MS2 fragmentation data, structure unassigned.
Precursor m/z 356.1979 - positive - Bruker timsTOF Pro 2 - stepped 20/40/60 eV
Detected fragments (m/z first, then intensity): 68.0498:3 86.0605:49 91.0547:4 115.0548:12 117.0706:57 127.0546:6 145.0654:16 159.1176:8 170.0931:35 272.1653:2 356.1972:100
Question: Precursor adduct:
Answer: [M+H]+
Question: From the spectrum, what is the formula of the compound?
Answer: C20H25N3O3
Question: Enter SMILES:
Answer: c1(C2CC(O)CN2C(=O)CC=Cc2ccc(C(C)C)cc2)nc(C)no1
